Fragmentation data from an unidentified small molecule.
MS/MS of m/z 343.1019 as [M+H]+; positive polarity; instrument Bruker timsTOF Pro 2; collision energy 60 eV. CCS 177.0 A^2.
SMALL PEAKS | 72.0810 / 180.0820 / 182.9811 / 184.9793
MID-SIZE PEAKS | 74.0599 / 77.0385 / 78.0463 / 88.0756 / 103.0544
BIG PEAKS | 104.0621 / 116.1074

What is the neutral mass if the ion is [M+H]+? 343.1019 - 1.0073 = 342.0946 Da.
Elemental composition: C15H23BrN2O2, +1.0 ppm, RDBE 5.
How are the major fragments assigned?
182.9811 C8H8Br+, loss of C7H16N2O2
116.1074 C6H14NO+, loss of C9H10BrNO
104.0621 C8H8+, loss of C7H16BrN2O2
103.0544 C8H7+, loss of C7H17BrN2O2
88.0756 C4H10NO+, loss of C11H14BrNO
78.0463 C6H6+, loss of C9H18BrN2O2
77.0385 C6H5+, loss of C9H19BrN2O2; phenyl
74.0599 C3H8NO+, loss of C12H16BrNO
Proposed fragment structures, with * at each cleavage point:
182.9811 *C(C)c1ccc(Br)cc1
116.1074 *CN(CCC)CCO
104.0621 *c1ccc(C(*)C)cc1
103.0544 *c1ccc(C(*)C)cc1
The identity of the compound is CCCN(CCO)CC(=O)NC(C)c1ccc(Br)cc1, formula C15H23BrN2O2.
